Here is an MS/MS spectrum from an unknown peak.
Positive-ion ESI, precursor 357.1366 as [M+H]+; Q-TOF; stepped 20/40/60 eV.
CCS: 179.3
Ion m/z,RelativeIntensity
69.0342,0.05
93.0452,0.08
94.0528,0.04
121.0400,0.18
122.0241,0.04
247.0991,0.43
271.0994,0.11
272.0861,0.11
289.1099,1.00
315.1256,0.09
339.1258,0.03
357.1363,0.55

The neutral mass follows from [M+H]+ as 357.1366 - 1.0073 = 356.1293 Da.
My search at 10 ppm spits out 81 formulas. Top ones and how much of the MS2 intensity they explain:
C20H21ClN2O2 +0.5 ppm, 100%
C11H17FN10OS +0.5 ppm, 100%
C19H21N2O3P +1.0 ppm, 100%
C18H17FN4O3 +2.4 ppm, 100%
Coverage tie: C18H17FN4O3 and C20H21ClN2O2. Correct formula C18H17FN4O3, mass error +2.4 ppm, RDBE 12.
Major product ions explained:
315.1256 C16H16FN4O2+, loss of ketene (C2H2O)
289.1099 C14H14FN4O2+, loss of C4H4O
271.0994 C14H12FN4O+, loss of C4H6O2
247.0991 C12H12FN4O+, loss of C6H6O2
121.0400 C6H5N2O+, loss of C12H13FN2O2
93.0452 C5H5N2+, loss of C13H13FN2O3
69.0342 C4H5O+, loss of C14H13FN4O2
Fragments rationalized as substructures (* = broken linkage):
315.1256 *Nc1cc(NC(=O)c2ccnc(NC(=O)C3CC3)c2)ccc1F
289.1099 *Nc1cc(C(=O)Nc2ccc(F)c(NC(C)=O)c2)ccn1
247.0991 *Nc1cc(C(=O)Nc2ccc(F)c(N*)c2)ccn1
93.0452 *Nc1cc(*)ccn1
Candidate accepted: CC(=O)Nc1cc(NC(=O)c2ccnc(NC(=O)C3CC3)c2)ccc1F, C18H17FN4O3.
